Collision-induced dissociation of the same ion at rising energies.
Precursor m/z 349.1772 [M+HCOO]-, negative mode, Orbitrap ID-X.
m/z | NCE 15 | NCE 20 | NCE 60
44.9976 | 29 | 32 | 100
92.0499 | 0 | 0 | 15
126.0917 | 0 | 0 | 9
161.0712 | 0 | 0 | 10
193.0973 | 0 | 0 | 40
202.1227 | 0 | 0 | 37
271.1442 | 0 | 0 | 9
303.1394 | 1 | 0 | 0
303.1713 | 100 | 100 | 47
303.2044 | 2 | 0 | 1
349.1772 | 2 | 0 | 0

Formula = C17H24N2O3
Smiles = C1CCCC(C(=O)Nc2cccc(C(=O)NCCOC)c2)C1
